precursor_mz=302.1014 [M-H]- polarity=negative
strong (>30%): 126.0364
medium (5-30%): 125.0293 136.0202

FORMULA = C14H16F3NO3
PRECURSOR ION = C14H15F3NO3-
SMILES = N(C(=O)CCC1CCCO1)c1ccc(F)cc1OC(F)F
INSTRUMENT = Bruker timsTOF Pro 2
COLLISION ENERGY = 60 eV
